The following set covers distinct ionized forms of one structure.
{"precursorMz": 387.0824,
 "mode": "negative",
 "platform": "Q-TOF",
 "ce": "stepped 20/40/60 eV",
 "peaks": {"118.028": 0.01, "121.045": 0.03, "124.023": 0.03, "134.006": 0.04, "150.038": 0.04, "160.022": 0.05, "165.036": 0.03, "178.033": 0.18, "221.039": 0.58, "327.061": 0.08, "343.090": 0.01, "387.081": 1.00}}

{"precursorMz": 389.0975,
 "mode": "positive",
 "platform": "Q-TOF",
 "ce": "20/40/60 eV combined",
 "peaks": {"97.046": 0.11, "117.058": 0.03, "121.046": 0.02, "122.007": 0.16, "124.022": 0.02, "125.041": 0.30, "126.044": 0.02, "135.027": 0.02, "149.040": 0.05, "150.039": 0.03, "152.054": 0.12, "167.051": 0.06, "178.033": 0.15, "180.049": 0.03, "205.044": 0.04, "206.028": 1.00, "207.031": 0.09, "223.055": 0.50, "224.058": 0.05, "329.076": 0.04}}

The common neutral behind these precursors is 388.0897 from 387.0824 as [M-H]-; 388.0902 from 389.0975 as [M+H]+.
Elemental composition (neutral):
C19H17FN2O4S
Which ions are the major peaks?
from the [M-H]- precursor, 327.061 C17H12FN2O2S-; 221.039 C10H9N2O2S-; 178.033 C9H8NOS-; 160.022 C9H6NS-; 150.038 C8H8NS-
Best-matching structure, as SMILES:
CC1Sc2ccc(C(=O)NC(CC(=O)O)c3ccc(F)cc3)cc2NC1=O
